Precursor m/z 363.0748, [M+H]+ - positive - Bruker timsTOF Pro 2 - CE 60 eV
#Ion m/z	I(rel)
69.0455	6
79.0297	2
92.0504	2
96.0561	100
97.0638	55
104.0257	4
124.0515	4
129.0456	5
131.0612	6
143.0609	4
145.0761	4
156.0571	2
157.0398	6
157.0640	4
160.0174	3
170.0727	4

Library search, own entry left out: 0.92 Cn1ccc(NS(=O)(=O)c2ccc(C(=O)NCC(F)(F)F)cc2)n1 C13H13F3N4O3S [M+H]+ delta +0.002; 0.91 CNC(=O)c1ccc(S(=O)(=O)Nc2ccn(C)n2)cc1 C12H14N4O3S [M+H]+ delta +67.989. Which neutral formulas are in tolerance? C16H21ClFO2PS (+0.8 ppm), C16H15N2O6P (+2.1 ppm), C13H13F3N4O3S (+4.1 ppm), C11H17ClF2N2O7 (-4.7 ppm), C9H16ClFN4O8 (+9.5 ppm); 143 CHNOPSFCl formulas within 10 ppm. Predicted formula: C13H13F3N4O3S. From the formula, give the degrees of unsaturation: 8. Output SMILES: Cn1ccc(NS(=O)(=O)c2cccc(C(=O)NCC(F)(F)F)c2)n1.
